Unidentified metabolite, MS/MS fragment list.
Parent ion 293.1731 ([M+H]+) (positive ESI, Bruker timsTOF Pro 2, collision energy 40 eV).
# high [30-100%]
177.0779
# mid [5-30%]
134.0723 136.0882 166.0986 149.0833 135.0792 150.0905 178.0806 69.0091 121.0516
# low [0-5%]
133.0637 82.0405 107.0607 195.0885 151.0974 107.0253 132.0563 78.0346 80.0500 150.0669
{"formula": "C13H20N6O2", "rdbe": "7", "groups": "methoxy; aniline nitrogen", "smiles": "COCc1nc2n(n1)CCCC2Nc1nc(C(C)C)no1"}
